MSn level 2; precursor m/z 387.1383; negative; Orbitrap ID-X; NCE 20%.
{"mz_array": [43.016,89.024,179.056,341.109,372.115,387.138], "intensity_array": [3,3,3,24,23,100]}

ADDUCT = [M-H]-
NEUTRAL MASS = 388.1457
FORMULA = C20H24N2O4S
PRECURSOR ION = C20H23N2O4S-
FRAGMENTS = 372.115 C19H20N2O4S-, 341.109 C19H19NO3S-
SMILES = N(c1ccc(OC)c(N2CCCC2=O)c1)S(=O)(=O)c1c(C)cc(C)cc1C
